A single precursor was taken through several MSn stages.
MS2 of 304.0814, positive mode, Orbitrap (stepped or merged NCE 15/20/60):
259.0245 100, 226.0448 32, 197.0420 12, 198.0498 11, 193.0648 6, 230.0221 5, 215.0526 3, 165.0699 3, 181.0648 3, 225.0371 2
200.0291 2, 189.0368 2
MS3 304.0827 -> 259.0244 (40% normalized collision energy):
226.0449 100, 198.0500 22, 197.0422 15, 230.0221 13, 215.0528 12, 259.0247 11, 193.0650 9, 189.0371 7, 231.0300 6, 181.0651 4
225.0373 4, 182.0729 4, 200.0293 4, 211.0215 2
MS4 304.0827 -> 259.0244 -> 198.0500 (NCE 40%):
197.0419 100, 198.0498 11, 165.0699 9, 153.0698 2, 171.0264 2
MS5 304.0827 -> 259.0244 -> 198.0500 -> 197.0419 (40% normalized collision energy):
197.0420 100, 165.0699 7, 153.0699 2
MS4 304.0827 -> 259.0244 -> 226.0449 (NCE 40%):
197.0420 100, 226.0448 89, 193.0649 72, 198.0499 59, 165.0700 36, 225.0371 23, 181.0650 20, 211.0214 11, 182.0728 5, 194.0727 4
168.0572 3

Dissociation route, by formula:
C16H18NOS2+ -(C2H7N)-> C14H11OS2+ -(CHOS)-> C13H10S+ -(H)-> C13H9S+
C16H18NOS2+ -(C2H7N)-> C14H11OS2+ -(HS)-> C14H10OS+
1. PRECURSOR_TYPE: [M+H]+
2. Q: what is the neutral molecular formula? C16H17NOS2
3. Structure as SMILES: Cc1sc(CN(C)C)c2c1C(=O)c1ccccc1CS2
